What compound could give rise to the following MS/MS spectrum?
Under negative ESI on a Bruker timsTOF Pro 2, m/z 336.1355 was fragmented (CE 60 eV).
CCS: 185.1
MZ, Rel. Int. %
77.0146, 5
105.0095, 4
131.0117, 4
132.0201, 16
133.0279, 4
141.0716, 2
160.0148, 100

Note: [M-H]- assumed; M = 336.1355 + 1.0073 = 337.1428 Da.
My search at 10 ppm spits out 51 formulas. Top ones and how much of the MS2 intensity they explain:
C19H19N3O3 +0.4 ppm, 100%
C12H19N9OS -1.6 ppm, 100%
C14H20ClN7O +2.9 ppm, 100%
Equal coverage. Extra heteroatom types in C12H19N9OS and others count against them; C19H19N3O3 stands (+0.4 ppm, RDBE 12).
Fragments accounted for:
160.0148 C7H2N3O2-, loss of C12H16O
132.0201 C6H2N3O-, loss of C13H16O2
Fragmentation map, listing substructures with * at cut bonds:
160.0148 *Oc1ncc(NC(*)=O)cc1C#N
132.0201 *Nc1cnc(O*)c(C#N)c1
What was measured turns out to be COc1ncc(NC(=O)C2(c3ccccc3)CCOCC2)cc1C#N, i.e. C19H19N3O3.
